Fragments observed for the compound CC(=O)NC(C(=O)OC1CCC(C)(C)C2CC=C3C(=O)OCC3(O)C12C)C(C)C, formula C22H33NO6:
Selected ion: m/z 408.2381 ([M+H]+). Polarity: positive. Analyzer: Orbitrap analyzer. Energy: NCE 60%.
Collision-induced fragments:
m/z 72.081: 100 [C4H10N+], m/z 131.086: 84 [C10H11+], m/z 133.029: 72 [C8H5O2+], m/z 145.102: 27 [C11H13+], m/z 117.070: 25 [C9H9+], m/z 161.061: 20 [C10H9O2+], m/z 91.054: 20 [C7H7+], m/z 114.092: 19 [C6H12NO+], m/z 131.050: 18 [C9H7O+], m/z 143.050: 13 [C10H7O+], m/z 143.086: 12 [C11H11+], m/z 118.087: 12 [C5H12NO2+], m/z 129.070: 11 [C10H9+], m/z 105.070: 11 [C8H9+], m/z 55.054: 10 [C4H7+], m/z 69.070: 9 [C5H9+], m/z 147.045: 9 [C9H7O2+], m/z 231.139: 7 [C15H19O2+], m/z 133.065: 7 [C9H9O+], m/z 119.086: 7 [C9H11+]
